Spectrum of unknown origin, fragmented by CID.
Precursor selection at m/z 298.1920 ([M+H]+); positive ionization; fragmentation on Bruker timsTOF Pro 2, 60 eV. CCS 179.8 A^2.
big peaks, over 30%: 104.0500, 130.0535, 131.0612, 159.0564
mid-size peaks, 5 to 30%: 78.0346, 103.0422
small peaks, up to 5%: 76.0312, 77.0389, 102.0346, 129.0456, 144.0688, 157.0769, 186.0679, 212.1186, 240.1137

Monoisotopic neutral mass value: 297.1841
The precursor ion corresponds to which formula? C18H24N3O+
Peak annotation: 159.0564 C9H7N2O+; 131.0612 C8H7N2+; 130.0535 C8H6N2+
Composition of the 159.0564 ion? C9H7N2O+
Proposed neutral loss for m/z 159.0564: C9H17N
Which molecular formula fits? C18H23N3O
What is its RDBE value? 9
Substructures: amide; pyridine; piperidine
Enter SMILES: C(C)(C)(C)C1CCN(C(=O)c2ccnc3ccncc23)CC1
